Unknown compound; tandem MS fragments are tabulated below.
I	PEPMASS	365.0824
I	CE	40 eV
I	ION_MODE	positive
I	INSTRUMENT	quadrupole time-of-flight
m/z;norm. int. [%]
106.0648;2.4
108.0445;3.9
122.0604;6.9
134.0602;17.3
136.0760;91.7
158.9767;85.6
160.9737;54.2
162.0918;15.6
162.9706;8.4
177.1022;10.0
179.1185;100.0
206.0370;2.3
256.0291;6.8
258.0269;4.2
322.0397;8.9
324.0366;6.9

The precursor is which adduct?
[M+H]+
Top-ranked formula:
C18H18Cl2N2O2
What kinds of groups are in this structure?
amide, phenol, aniline nitrogen, benzene ring, piperazine, aryl chloride
Which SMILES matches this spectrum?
O=C(Cc1ccc(Cl)cc1Cl)N1CCN(c2ccc(O)cc2)CC1
